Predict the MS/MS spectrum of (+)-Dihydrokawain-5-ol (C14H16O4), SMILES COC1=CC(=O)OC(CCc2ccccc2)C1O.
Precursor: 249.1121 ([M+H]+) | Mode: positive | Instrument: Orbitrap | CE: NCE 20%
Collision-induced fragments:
big peaks: [91.0541 105.0697 115.0390 115.0541 117.0698 153.0699 181.0651 185.0964 213.0915 231.1022]
mid-size peaks: [113.0232 129.0699 155.0855 171.0808 199.0757 249.1127]
